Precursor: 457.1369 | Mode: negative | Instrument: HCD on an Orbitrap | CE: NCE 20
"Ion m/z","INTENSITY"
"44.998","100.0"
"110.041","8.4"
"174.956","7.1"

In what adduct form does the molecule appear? [M+HCOO]-. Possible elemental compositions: C26H18F2N2O (-0.1 ppm), C20H23ClF6 (-1.3 ppm), C10H27ClF2N8OS2 (-4.6 ppm), C13H17FN10O5 (+4.7 ppm); 95 CHNOPSFCl formulas within 5 ppm. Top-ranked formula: C26H18F2N2O. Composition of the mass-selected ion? C27H19F2N2O3-. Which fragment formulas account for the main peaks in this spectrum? 110.041 C6H5FN-. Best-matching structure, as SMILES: O=C1c2ccccc2C(Cc2ccnc(F)c2)(Cc2ccnc(F)c2)c2ccccc21.
